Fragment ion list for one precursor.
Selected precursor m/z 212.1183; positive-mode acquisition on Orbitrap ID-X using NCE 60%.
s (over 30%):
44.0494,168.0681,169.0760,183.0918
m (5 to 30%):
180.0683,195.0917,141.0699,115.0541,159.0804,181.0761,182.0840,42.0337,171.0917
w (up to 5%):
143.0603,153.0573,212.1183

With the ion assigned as [M+H]+, the free molecule has mass 212.1183 - 1.0073 = 211.1110.
Against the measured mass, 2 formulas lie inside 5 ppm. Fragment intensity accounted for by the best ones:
C13H13N3 +0.4 ppm, 97%
C5H17N5O2S +3.4 ppm, 28%
Selected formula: C13H13N3 (error +0.4 ppm, RDBE 9).
Key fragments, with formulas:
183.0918 C12H11N2+, loss of CH3N
180.0683 C12H8N2+, loss of CH6N
169.0760 C11H9N2+, loss of C2H5N
168.0681 C11H8N2+, loss of C2H6N
44.0494 C2H6N+, loss of C11H8N2
Fragment-to-structure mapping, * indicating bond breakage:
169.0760 *C1CC(*)c2cc3nccnc3cc21
168.0681 *C1CC(*)c2cc3nccnc3cc21
Solution: Varenicline (C13H13N3), SMILES c1cnc2cc3c(cc2n1)C1CNCC3C1.
Stereochemistry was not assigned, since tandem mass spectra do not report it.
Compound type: Organoheterocyclic compounds / Benzazepines
